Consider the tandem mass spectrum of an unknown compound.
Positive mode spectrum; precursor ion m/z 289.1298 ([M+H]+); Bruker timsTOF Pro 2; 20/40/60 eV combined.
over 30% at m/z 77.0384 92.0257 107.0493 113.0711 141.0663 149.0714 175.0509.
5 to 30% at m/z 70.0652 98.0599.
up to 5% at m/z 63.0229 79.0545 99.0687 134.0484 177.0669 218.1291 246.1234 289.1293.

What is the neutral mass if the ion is [M+H]+? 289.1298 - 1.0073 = 288.1225 Da.
Note: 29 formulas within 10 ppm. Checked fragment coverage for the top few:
C14H16N4O3 +1.0 ppm, 100%
C11H17FN4O4 -3.0 ppm, 87%
C9H17ClN8O +4.0 ppm, 99%
C8H17N8O2P +4.6 ppm, 100%
Coverage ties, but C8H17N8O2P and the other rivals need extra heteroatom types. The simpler C14H16N4O3 is right (+1.0 ppm; RDBE 9).
Reading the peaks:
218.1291 C12H16N3O+, loss of C2HNO2
175.0509 C9H7N2O2+, loss of C5H10N2O
149.0714 C8H9N2O+, loss of C6H8N2O2
113.0711 C5H9N2O+, loss of C9H8N2O2
107.0493 C7H7O+, loss of C7H10N4O2
98.0599 C5H8NO+, loss of C9H9N3O2
92.0257 C4H2N3+, loss of C10H15NO3
77.0384 C6H5+, loss of C8H12N4O3; phenyl
70.0652 C4H8N+, loss of C10H9N3O3; pyrrolinium (proline/pyrrolidine immonium)
ID: COc1cccc(-c2noc(NC3CCN(C)C3=O)n2)c1  FORMULA: C14H16N4O3
Stereochemistry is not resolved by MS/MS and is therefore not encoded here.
